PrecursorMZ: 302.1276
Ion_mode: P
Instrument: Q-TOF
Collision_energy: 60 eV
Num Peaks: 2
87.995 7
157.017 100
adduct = [M+H]+
formula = C13H20ClN3O3
groups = carboxylic acid, amide, pyrazole, aryl chloride
smiles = CCC(CC)(CNC(=O)c1nn(C)c(C)c1Cl)C(=O)O
